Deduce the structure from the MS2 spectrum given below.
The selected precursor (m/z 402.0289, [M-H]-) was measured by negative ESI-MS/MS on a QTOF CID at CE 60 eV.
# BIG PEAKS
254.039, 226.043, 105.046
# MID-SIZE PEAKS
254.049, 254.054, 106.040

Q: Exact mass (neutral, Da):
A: 403.0358
Q: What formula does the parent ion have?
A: C19H11ClF2N3OS-
Q: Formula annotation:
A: C19H12ClF2N3OS
Q: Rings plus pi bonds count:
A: 14
Q: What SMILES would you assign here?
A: Cc1ccn2c(NC(=O)c3cc(F)c(F)cc3Cl)c(-c3cccs3)nc2c1
